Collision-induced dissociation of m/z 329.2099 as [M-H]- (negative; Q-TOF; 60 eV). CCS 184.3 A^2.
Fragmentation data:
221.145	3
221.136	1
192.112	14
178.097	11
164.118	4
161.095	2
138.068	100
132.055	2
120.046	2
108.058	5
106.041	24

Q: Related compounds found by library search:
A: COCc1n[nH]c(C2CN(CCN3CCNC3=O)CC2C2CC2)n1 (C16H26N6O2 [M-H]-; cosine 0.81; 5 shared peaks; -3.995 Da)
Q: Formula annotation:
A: C17H26N6O
Q: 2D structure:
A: COCc1n[nH]c(C2CN(CCc3ccnn3C)CC2C2CC2)n1
